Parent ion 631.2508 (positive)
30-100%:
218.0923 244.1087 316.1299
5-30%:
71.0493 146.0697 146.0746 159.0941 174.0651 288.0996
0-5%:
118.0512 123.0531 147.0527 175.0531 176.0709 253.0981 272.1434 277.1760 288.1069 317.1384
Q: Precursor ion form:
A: [2M+H]+
Q: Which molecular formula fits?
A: C16H17N3O4
Q: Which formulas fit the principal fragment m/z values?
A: 316.1299 C16H18N3O4+, 288.0996 C14H14N3O4+, 244.1087 C13H14N3O2+, 218.0923 C11H12N3O2+, 174.0651 C9H8N3O+, 146.0746 C10H10O+, 146.0697 C8H8N3+, 71.0493 C4H7O+
Q: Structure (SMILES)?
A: o1nc(-c2ccc(N3CCCOC3=O)cc2)nc1C1CCCO1
Q: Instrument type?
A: Bruker timsTOF Pro 2
Q: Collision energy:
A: 60 eV
Q: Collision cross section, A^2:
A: 247.8
